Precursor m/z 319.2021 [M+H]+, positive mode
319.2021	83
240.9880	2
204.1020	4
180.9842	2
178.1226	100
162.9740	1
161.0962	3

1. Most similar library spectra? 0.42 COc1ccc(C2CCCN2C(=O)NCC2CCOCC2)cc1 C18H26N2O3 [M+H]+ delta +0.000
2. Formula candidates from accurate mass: C18H26N2O3 (+1.5 ppm), C8H24F2N8O3 (+2.8 ppm), C16H31O4P (-3.7 ppm); 9 CHNOPSFCl formulas within 5 ppm
3. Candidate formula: C18H26N2O3
4. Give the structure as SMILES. COc1ccccc1C1CCN(C(=O)NC2CCC(O)CC2)C1
5. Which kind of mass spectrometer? Orbitrap ID-X
6. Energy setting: NCE 15
